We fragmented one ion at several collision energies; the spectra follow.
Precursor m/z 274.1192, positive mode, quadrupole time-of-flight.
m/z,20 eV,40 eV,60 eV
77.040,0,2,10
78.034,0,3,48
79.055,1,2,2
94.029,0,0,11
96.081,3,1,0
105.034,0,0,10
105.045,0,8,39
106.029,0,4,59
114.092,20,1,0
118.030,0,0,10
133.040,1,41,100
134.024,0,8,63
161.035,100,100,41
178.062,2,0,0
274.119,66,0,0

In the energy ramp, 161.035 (C8H5N2O2+) starts as the base peak and 133.040 (C7H5N2O+) ends as it.
Adduct	[M+H]+
Fragments	161.035 C8H5N2O2+, 133.040 C7H5N2O+, 118.030 C7H4NO+, 114.092 C6H12NO+, 106.029 C6H4NO+, 105.045 C6H5N2+, 105.034 C7H5O+, 94.029 C5H4NO+
Formula	C14H15N3O3
Smiles	c1c(-c2ccoc2)n[nH]c1C(=O)N1CC2C(CO)C2C1
